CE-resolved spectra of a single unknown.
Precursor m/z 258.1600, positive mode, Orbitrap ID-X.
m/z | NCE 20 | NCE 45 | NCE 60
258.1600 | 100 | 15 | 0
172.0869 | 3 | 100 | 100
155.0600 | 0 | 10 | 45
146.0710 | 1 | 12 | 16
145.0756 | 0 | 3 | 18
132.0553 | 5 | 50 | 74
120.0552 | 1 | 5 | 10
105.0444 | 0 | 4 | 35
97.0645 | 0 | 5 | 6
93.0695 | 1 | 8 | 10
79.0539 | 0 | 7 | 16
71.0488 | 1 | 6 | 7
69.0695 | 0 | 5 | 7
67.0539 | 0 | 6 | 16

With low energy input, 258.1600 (C15H20N3O+) is the prominent product ion; with high energy input, 172.0869 (C10H10N3+) is.
In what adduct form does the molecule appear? [M+H]+. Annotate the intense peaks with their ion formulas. 172.0869 C10H10N3+; 155.0600 C10H7N2+; 146.0710 C8H8N3+; 145.0756 C9H9N2+; 132.0553 C7H6N3+; 105.0444 C6H5N2+; 93.0695 C7H9+; 79.0539 C6H7+. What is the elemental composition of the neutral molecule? C15H19N3O. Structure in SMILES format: N#Cc1cccnc1N1CCCC1C1CCCOC1.
